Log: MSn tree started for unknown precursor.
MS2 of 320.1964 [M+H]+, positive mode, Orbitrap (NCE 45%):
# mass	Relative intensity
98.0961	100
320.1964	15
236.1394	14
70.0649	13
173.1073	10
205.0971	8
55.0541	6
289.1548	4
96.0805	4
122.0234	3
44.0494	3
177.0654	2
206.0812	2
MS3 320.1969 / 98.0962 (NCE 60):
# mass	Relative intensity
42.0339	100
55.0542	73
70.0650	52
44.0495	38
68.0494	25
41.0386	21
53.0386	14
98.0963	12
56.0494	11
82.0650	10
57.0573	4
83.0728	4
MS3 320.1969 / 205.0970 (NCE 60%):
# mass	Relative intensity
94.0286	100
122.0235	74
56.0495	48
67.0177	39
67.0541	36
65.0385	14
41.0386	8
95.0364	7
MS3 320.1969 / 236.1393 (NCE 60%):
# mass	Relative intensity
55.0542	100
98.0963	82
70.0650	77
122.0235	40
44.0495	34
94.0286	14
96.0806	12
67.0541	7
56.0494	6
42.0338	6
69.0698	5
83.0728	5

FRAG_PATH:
C17H26N3O3+, minus C11H14N2O3 gives C6H12N+
C17H26N3O3+, minus C6H13NO gives C11H13N2O2+
C17H26N3O3+, minus C5H8O gives C12H18N3O2+
State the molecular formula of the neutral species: C17H25N3O3. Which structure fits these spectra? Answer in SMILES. CN1CCC(NC(=O)c2ccnc(OC3CCOCC3)c2)CC1.
